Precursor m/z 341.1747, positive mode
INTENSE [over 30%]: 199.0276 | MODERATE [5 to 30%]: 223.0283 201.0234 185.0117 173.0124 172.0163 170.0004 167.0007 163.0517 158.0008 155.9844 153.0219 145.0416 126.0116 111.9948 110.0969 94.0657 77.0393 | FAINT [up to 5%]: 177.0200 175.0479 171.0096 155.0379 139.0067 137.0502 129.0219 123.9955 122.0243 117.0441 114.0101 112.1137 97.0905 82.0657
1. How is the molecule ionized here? [M+H]+
2. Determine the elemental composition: C16H25ClN4O2
3. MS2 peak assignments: 199.0276 C8H8ClN2O2+; 185.0117 C7H6ClN2O2+; 173.0124 C6H6ClN2O2+; 170.0004 C7H5ClNO2+; 158.0008 C6H5ClNO2+; 155.9844 C6H3ClNO2+; 153.0219 C7H6ClN2+; 111.9948 C5H3ClN+
4. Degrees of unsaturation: 6
5. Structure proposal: CN(C)CC1CN(c2ncc(C(=O)O)cc2Cl)CC1CN(C)C
6. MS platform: Bruker timsTOF Pro 2
7. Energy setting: 60 eV
8. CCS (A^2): 187.1
